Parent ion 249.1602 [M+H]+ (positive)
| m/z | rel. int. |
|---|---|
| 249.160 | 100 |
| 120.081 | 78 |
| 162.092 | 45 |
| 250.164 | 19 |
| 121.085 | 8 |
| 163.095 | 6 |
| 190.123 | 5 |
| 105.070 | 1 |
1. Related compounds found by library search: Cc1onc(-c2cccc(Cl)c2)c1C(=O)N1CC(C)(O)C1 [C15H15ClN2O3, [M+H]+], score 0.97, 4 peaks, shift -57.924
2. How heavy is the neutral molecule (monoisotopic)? 248.1525
3. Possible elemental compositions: C7H20N8S (-1.0 ppm), C14H20N2O2 (+1.8 ppm), C11H21FN2O3 (-2.8 ppm), C13H25ClO2 (-5.6 ppm); 7 CHNOPSFCl formulas within 10 ppm
4. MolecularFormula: C14H20N2O2
5. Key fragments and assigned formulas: 190.123 C12H16NO+; 162.092 C10H12NO+; 120.081 C8H10N+
6. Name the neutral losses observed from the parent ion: C4H9NO (morpholine) to 162.092
7. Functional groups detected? amide; tertiary amine; benzene ring; morpholine
8. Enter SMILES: c1(CN2CCOCC2)ccccc1CNC(C)=O
9. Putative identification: N-({2-[(morpholin-4-yl)methyl]phenyl}methyl)acetamide
10. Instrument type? Bruker timsTOF Pro 2
11. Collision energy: 20 eV
12. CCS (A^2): 153.1
